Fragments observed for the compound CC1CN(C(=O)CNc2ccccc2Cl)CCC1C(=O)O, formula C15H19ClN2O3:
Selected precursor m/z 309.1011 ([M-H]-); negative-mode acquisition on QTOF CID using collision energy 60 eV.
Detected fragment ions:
142.088;100 "C7H12NO2-"|126.011;53 "C6H5ClN-"|90.035;36 "C6H4N-"|211.121;5|130.029;4 "C8H4NO-"|118.066;4 "C8H8N-"|92.052;3 "C6H6N-"|265.115;3|111.000;2 "C6H4Cl-"|126.993;2
Collision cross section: 182.0
